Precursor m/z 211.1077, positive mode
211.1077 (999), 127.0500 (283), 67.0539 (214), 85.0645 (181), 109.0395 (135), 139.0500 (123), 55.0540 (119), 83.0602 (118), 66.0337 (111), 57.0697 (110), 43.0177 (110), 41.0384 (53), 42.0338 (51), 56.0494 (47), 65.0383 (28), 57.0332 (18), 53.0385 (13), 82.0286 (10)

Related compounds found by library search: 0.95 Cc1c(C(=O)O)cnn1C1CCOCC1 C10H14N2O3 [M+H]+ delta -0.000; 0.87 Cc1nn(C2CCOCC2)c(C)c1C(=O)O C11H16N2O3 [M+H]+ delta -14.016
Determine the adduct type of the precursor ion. [M+H]+
Which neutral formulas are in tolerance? C10H14N2O3 (-0.1 ppm), C8H16F2N2S (+0.9 ppm), C5H15ClN6O (+4.0 ppm)
Assigned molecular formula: C10H14N2O3
Top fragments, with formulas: 139.0500 C6H7N2O2+; 127.0500 C5H7N2O2+; 109.0395 C5H5N2O+; 85.0645 C5H9O+; 67.0539 C5H7+
DBE: 5
Proposed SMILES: C(=O)(O)c1cn(C2CCOCC2)nc1C
Instrument: Orbitrap ID-X, MSn scans merged into one pseudo-MS2
Which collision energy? NCE 15/20/30/40/60 merged
